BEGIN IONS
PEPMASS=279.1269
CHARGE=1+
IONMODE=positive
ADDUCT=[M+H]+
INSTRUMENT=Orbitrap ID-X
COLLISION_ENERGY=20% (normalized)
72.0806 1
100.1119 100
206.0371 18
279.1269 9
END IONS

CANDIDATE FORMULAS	C11H20FN2O3P (+0.2 ppm), C12H20ClFN2O2 (-0.4 ppm), C15H19ClN2O (+3.7 ppm), C14H19N2O2P (+4.3 ppm); 11 CHNOPSFCl formulas within 5 ppm
FORMULA	C15H19ClN2O
FRAGMENTS	206.0371 C11H9ClNO+, 100.1119 C6H14N+
NEUTRAL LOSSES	C4H11N (diethylamine) to 206.0371
SMILES	CCN(CC)CCOc1ccc(Cl)c2cccnc12
